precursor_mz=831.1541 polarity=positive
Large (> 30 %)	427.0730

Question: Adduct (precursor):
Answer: [2M+Na]+
Question: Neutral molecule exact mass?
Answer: 404.0831
Question: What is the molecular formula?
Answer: C22H16N2O4S
Question: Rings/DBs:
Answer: 16
Question: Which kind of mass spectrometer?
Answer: Bruker timsTOF Pro 2
Question: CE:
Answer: 40 eV
Question: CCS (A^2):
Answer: 269.4
